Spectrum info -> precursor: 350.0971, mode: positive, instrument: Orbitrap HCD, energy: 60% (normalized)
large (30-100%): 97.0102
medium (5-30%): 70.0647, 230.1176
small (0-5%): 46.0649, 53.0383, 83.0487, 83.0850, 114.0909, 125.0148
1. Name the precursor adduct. [M+H]+
2. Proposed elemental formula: C18H20ClNO2S
3. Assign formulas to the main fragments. 230.1176 C14H16NO2+; 97.0102 C5H5S+; 70.0647 C4H8N+
4. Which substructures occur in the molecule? amide, benzene ring, thiophene, aryl chloride
5. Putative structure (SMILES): O=C(Cc1ccccc1Cl)N(Cc1cccs1)C1CCOCC1
